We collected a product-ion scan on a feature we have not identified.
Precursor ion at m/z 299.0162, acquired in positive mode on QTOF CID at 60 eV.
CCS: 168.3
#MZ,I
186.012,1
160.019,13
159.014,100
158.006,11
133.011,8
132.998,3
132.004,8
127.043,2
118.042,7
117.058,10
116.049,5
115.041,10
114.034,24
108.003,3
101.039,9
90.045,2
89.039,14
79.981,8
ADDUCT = [M+H]+
NEUTRAL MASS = 298.0082
FORMULA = C11H10N2O4S2
RDBE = 8
GROUPS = ester, methoxy, sulfonamide, benzene ring, thiazole
SMILES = c1cc(S(N)(=O)=O)ccc1-c1csc(C(=O)OC)n1
